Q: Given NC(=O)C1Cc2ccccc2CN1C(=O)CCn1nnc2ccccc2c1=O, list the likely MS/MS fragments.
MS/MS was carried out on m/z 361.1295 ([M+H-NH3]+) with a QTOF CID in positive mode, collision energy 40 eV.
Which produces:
77.0393	3 "C6H5+"
102.0346	6 "C7H4N+"
120.0454	7
130.0656	6 "C9H8N+"
132.0452	51 "C8H6NO+"
132.0813	100 "C9H10N+"
146.0245	6
186.0922	30 "C12H12NO+"
Ion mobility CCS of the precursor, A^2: 188.9
